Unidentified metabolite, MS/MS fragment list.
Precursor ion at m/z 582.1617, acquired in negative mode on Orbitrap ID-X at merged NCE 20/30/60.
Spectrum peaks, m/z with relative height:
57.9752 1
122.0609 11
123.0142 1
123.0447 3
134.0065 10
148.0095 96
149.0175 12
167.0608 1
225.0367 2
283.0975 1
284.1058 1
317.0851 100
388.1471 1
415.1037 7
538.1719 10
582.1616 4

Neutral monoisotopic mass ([M-H]-): 582.1617 + 1.0073 = 583.1690 Da
For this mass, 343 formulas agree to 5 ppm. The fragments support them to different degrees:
C31H26FN5O4S 0.0 ppm, 96%
C22H28F2N9O4PS -0.2 ppm, 96%
C23H27F6N5O4S +0.3 ppm, 96%
C31H29N5O3S2 -3.8 ppm, 100%
Fragment-based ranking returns C31H29N5O3S2; error = -3.8 ppm, RDBE = 20.
How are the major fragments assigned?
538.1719 C30H28N5OS2-, loss of carbon dioxide (CO2)
149.0175 C7H5N2S-, loss of C24H23N3O3S
148.0095 C7H4N2S-, loss of C24H24N3O3S
134.0065 C7H4NS-, loss of C24H24N4O3S
122.0609 C7H8NO-, loss of C24H20N4O2S2
Observed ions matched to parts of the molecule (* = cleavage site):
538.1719 *c1nc(-c2ccc3c(c2)C(=NNc2nc4ccccc4s2)CCC3)sc1CCCOc1ccc(CN)cc1
149.0175 *Nc1nc2ccccc2s1
148.0095 *Nc1nc2ccccc2s1
134.0065 *c1nc2ccccc2s1
The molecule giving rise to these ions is NCc1ccc(OCCCc2sc(-c3ccc4c(c3)C(=NNc3nc5ccccc5s3)CCC4)nc2C(=O)O)cc1 (C31H29N5O3S2).
Compound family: Tetralins
